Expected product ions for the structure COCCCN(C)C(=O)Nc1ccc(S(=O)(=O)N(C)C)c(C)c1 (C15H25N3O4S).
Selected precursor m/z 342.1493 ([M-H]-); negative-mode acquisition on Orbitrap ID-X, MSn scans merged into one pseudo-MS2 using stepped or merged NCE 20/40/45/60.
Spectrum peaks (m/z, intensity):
342.1492 -> 999
169.0202 -> 713
105.0584 -> 555
213.0701 -> 542
121.0533 -> 350
106.0662 -> 324
132.0451 -> 216
41.9983 -> 150
234.1369 -> 133
310.1230 -> 72
163.0268 -> 39
91.0426 -> 34
162.0794 -> 31
239.0489 -> 27
136.0399 -> 22
196.0068 -> 22
